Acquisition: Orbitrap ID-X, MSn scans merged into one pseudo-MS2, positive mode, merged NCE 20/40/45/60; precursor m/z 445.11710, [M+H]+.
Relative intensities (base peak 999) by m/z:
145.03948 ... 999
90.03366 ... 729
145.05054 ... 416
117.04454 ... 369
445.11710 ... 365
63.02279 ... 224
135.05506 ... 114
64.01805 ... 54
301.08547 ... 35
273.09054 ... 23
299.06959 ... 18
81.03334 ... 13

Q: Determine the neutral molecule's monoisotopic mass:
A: 444.1102
Q: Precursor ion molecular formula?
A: C23H18ClN6O2+
Q: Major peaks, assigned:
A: 145.03948 C8H5N2O+, 117.04454 C7H5N2+, 64.01805 C4H2N+
Q: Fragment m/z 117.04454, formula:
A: C7H5N2+
Q: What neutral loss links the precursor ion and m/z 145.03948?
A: C15H13ClN4O
Q: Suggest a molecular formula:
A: C23H17ClN6O2
Q: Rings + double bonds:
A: 18
Q: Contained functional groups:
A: amide, benzene ring, imidazole, pyrazole, pyrimidine, aryl chloride
Q: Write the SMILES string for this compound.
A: O=C(c1ccc2nc[nH]c2c1)N1CCc2c(nc3cc(-c4ccccc4Cl)[nH]n3c2=O)C1
